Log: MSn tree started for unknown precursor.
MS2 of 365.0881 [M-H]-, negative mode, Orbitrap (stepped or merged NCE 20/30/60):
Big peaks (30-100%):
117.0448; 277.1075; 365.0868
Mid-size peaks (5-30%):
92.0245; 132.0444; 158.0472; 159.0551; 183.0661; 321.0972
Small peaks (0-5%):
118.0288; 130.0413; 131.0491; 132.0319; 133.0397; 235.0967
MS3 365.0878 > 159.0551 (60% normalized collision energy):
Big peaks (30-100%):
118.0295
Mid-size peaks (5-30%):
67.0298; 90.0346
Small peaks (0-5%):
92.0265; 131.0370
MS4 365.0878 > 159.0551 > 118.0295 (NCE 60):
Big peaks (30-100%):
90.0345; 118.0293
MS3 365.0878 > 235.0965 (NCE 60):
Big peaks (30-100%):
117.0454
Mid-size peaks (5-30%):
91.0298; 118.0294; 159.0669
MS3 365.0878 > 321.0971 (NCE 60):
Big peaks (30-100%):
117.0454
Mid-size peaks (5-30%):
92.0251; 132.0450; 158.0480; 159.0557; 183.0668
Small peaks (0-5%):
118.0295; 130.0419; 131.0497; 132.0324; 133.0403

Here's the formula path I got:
C18H13N4O5- -(CO2)-> C17H13N4O3-
Question: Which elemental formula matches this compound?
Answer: C18H14N4O5
Question: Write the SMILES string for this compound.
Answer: c1cc(Nc2ccnc(Nc3cccc(C(=O)O)c3)n2)cc(C(=O)O)c1O
Question: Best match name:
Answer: 5-))2-(3-Carboxyanilino)pyrimidin-4-yl(amino(-2-hydroxybenzoic acid
